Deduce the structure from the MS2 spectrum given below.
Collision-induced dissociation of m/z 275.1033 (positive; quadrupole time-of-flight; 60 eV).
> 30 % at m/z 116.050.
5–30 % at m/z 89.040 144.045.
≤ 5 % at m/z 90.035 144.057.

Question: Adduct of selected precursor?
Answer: [M+H]+
Question: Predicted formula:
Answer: C14H14N2O4
Question: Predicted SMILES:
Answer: O=C(O)C1CN(C(=O)c2ccc3[nH]ccc3c2)CCO1
Question: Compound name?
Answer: 4-(1H-indole-5-carbonyl)morpholine-2-carboxylic acid
